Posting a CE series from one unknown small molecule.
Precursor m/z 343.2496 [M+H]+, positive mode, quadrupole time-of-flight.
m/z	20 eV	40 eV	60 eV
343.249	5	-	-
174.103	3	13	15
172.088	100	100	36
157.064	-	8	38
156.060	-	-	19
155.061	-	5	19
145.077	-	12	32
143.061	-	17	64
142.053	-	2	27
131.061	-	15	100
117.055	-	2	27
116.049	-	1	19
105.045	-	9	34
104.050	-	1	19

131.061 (C8H7N2+) becomes the base peak at high energy, while 172.088 (C10H10N3+) holds that role at low energy.
Fragments: 174.103 C10H12N3+, 172.088 C10H10N3+, 155.061 C10H7N2+, 145.077 C9H9N2+, 143.061 C9H7N2+, 142.053 C9H6N2+, 131.061 C8H7N2+, 105.045 C6H5N2+
Formula: C20H30N4O
Smiles: CCC(CC)C1CC(NCc2cn(C)nc2-c2cccnc2)CCO1
Name: N-{[1-methyl-3-(pyridin-3-yl)-1H-pyrazol-4-yl]methyl}-2-(pentan-3-yl)oxan-4-amine
